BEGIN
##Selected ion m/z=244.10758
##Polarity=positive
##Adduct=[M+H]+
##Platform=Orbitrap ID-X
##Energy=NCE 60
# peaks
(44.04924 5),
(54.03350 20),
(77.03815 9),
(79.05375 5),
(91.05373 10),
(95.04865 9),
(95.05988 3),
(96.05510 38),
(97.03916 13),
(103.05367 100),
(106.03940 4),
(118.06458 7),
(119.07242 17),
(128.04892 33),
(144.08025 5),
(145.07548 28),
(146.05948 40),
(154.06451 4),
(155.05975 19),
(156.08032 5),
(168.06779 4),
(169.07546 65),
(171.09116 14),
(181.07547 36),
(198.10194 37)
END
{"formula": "C13H13N3O2", "groups": "carboxylic acid, aniline nitrogen, benzene ring, pyrimidine", "smiles": "O=C(O)C(Cc1ccccc1)Nc1ncccn1"}
